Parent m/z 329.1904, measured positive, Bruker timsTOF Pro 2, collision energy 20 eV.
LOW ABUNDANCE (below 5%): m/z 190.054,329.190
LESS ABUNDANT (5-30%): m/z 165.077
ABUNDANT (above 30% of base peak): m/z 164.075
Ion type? [M+H]+. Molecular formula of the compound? C16H28N2O3S. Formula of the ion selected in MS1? C16H29N2O3S+. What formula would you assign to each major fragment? 164.075 C6H14NO2S+. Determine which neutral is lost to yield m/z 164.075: C10H15NO. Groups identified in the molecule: sulfone, urea, pyrrolidine. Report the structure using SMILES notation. CS(=O)(=O)CC1CCCN1C(=O)NC1CCCC(C2CC2)C1.
